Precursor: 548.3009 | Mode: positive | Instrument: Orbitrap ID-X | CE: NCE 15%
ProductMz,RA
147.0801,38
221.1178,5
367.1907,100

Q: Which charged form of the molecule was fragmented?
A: [M+NH4]+
Q: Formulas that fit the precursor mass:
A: C25H40ClFN4O5 (-0.1 ppm), C24H40F2N6OS2 (-0.4 ppm), C33H38O6 (+0.4 ppm), C20H43ClN6O6S (+3.3 ppm), C30H43Cl2F3 (-4.4 ppm); 136 CHNOPSFCl formulas within 5 ppm
Q: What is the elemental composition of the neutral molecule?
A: C33H38O6
Q: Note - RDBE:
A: 15
Q: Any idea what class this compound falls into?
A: Lipids and lipid-like molecules > Glycerolipids > Triradylcglycerols
Q: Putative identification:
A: Glycerol phenylbutyrate
Q: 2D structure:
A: O=C(CCCc1ccccc1)OCC(COC(=O)CCCc1ccccc1)OC(=O)CCCc1ccccc1
